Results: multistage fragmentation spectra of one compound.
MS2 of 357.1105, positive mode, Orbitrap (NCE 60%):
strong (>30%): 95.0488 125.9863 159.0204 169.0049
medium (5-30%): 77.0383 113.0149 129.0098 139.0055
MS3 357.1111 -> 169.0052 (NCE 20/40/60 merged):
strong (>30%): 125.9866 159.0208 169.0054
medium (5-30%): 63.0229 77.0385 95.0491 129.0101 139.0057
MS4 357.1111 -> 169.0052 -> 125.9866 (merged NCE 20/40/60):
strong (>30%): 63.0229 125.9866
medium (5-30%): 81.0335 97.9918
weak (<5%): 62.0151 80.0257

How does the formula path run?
C18H18ClN4O2+ -(C10H12N4)-> C8H6ClO2+ -(C2H3O)-> C6H3ClO+
Anyone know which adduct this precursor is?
[M+H]+
Which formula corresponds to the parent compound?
C18H17ClN4O2
Structure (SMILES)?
COc1cc(Cl)cc(C(=O)NCCc2cnn(-c3ccccc3)n2)c1
